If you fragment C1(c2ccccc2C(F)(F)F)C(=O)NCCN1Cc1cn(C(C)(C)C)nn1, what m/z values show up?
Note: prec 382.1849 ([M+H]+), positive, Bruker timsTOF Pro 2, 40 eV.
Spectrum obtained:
strong (>30%): 205.078 224.076 225.082 185.071 229.095 97.076 255.085 244.082 207.073 298.126 177.083 200.069
Ion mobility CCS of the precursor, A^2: 186.8
